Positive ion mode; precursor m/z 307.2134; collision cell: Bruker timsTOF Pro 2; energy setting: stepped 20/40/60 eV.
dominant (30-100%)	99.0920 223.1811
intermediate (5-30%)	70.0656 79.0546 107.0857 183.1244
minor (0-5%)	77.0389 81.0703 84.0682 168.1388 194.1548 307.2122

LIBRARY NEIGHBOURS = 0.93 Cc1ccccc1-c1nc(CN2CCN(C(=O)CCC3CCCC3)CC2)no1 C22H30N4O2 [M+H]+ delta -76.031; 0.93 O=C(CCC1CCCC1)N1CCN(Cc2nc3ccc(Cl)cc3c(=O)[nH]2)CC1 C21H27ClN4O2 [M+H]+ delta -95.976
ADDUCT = [M+H]+
FORMULA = C16H26N4O2
FRAGMENTS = 223.1811 C13H23N2O+; 183.1244 C8H15N4O+; 99.0920 C5H11N2+; 79.0546 C6H7+; 70.0656 C4H8N+
SMILES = Cc1nnc(CN2CCN(C(=O)CCC3CCCC3)CC2)o1
